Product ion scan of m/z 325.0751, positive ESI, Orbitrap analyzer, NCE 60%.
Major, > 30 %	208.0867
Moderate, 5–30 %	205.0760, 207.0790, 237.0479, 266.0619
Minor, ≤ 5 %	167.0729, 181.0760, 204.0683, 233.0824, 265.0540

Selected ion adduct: [M+H]+
neutral_monoisotopic_mass: 324.0681
What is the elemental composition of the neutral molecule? C16H12N4O2S
Assigned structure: O=C(O)CSc1nnc2n(-c3ccccc3)c3ccccc3n12
